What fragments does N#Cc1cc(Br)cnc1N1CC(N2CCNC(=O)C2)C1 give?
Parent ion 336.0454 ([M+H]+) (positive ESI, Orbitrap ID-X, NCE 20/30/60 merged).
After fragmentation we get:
m/z 336.045 (I=49)
m/z 308.051 (I=67)
m/z 265.008 (I=25)
m/z 235.982 (I=41)
m/z 223.982 (I=20)
m/z 209.966 (I=13)
m/z 198.950 (I=23)
m/z 157.063 (I=11)
m/z 139.086 (I=24)
m/z 113.071 (I=31)
m/z 112.099 (I=15)
m/z 111.091 (I=100)
m/z 99.091 (I=11)
m/z 97.076 (I=36)
m/z 85.076 (I=55)
m/z 82.065 (I=10)
m/z 58.065 (I=16)
m/z 56.049 (I=27)
m/z 44.049 (I=12)
